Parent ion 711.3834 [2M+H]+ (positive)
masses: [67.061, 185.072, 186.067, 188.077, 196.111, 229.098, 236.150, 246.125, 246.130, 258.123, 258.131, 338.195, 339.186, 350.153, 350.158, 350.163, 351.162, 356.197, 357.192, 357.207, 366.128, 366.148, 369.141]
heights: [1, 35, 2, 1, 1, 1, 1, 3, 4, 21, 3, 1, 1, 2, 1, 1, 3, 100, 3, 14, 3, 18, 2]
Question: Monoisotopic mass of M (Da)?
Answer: 355.1896
Question: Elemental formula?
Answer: C20H25N3O3
Question: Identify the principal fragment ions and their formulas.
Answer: 356.197 C20H26N3O3+; 258.123 C14H16N3O2+; 246.125 C13H16N3O2+; 185.072 C11H9N2O+
Question: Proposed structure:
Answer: Cc1cc(C(=O)N2CCOC3(CCOCC3)CC2)ccc1-n1cccn1
Question: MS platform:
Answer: Bruker timsTOF Pro 2
Question: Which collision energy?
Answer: stepped 20/40/60 eV
Question: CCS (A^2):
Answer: 271.8
